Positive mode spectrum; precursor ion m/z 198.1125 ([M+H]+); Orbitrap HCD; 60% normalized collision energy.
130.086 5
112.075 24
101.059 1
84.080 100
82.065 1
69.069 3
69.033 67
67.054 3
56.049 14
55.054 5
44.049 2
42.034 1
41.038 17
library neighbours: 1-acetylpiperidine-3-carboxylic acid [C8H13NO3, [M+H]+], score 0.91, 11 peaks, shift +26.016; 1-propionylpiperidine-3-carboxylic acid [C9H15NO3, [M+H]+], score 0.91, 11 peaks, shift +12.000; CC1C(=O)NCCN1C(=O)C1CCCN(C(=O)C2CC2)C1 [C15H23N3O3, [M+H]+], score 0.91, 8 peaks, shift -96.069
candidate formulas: C10H15NO3 (+0.2 ppm), C8H17F2NS (+1.3 ppm), C5H16ClN5O (+4.5 ppm)
formula: C10H15NO3
fragments: 130.086 C6H12NO2+; 112.075 C6H10NO+; 84.080 C5H10N+; 69.069 C5H9+; 69.033 C4H5O+; 56.049 C3H6N+; 55.054 C4H7+; 41.038 C3H5+
smiles: O=C(O)C1CCCN(C(=O)C2CC2)C1
